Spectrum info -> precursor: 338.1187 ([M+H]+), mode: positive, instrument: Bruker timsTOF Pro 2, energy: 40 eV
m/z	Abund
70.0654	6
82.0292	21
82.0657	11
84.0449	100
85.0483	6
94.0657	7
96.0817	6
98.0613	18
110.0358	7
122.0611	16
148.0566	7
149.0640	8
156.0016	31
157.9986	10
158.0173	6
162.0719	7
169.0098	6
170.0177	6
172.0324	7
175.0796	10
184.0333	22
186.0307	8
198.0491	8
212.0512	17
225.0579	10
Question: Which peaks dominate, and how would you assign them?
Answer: 184.0333 C9H8ClFN+; 156.0016 C7H4ClFN+; 98.0613 C5H8NO+; 84.0449 C4H6NO+; 82.0292 C4H4NO+
Question: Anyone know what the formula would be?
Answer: C15H17ClFN5O
Question: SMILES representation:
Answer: c1(N2CCN(C(=O)c3cn(C)nn3)C(C)C2)ccc(Cl)c(F)c1
